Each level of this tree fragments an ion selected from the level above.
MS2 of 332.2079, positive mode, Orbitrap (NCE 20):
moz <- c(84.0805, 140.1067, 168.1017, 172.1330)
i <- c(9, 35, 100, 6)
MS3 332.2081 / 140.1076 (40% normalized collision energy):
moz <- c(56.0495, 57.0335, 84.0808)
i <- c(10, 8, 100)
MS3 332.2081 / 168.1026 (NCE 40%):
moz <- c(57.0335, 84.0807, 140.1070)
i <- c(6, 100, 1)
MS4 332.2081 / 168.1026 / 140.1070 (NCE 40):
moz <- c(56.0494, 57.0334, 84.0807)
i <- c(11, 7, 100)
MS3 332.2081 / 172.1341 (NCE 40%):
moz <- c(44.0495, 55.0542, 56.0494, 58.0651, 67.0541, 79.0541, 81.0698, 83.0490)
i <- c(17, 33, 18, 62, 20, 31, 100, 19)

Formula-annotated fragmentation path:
C17H26N5O2+, minus C9H12N4O gives C8H14NO+
C17H26N5O2+, minus C8H12N4 gives C9H14NO2+, minus CO gives C8H14NO+
1. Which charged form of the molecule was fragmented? [M+H]+
2. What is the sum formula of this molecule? C17H25N5O2
3. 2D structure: CCC(=O)N1CCCCC1C(=O)N1CCN(c2ncccn2)CC1
